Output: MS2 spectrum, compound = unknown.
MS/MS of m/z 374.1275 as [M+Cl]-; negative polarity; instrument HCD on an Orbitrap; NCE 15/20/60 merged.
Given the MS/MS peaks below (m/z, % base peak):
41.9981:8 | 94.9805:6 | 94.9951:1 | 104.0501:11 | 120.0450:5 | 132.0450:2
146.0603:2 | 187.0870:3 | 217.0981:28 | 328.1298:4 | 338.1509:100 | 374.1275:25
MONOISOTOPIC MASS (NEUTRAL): 339.1583. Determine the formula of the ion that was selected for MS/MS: C19H21ClN3O3-. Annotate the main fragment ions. 338.1509 C19H20N3O3-, 217.0981 C12H13N2O2-, 104.0501 C7H6N-. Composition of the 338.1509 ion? C19H20N3O3-. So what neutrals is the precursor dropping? ClH (hydrogen chloride) to 338.1509. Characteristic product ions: 41.9981 = cyanate. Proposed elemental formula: C19H21N3O3. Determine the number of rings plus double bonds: 11. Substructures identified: amide, benzene ring, pyridine. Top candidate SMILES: O=C(NC(Cc1cccnc1)C(=O)NC1CCOC1)c1ccccc1.
